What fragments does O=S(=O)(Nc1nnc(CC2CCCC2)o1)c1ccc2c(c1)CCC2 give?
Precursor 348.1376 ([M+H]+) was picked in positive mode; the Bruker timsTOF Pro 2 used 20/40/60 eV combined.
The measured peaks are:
strong (>30%): 117.070 [C9H9+] 348.139 [C17H22N3O3S+] 115.055 [C9H7+]
medium (5-30%): 91.055 [C7H7+] 181.032 [C9H9O2S+] 145.076
CCS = 188.5
